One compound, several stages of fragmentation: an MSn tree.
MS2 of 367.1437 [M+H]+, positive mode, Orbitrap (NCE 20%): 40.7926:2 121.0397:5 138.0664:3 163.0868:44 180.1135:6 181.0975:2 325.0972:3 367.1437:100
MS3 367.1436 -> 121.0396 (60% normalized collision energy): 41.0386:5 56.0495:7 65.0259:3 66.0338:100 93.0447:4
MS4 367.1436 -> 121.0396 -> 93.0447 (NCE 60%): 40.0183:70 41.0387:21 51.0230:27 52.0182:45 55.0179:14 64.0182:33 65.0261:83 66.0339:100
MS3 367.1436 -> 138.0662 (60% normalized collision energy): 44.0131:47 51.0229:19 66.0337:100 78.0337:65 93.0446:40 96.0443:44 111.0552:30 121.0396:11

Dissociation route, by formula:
C16H23N4O4S+ -(C10H18N2O3S)-> C6H5N2O+ -(CO)-> C5H5N2+
1. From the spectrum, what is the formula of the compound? C16H22N4O4S
2. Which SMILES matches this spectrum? CC(C)Nc1ccc(C(=O)N2CC3(C2)C(C(N)=O)CCS3(=O)=O)cn1
